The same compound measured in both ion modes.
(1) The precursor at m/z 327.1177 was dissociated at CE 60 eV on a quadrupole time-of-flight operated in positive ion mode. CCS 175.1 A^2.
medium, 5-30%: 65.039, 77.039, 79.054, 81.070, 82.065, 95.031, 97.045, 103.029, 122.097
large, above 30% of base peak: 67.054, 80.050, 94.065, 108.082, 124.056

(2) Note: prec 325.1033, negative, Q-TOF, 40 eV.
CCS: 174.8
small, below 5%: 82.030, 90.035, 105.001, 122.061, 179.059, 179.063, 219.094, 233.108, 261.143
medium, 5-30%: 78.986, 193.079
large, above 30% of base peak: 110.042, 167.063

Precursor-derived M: 326.1104 from 327.1177 as [M+H]+; 326.1106 from 325.1033 as [M-H]-.
{"formula": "C15H19FN2O3S", "fragments": "from the [M-H]- precursor, 193.079 C10H10FN2O-; 167.063 C8H8FN2O-; 110.042 C6H5FN-; 78.986 CH3O2S-", "name": "2-(3-cyclopropyl-1,1-dioxo-1lambda6-thiomorpholin-4-yl)-N-(3-fluorophenyl)acetamide", "smiles": "O=C(CN1CCS(=O)(=O)CC1C1CC1)Nc1cccc(F)c1"}
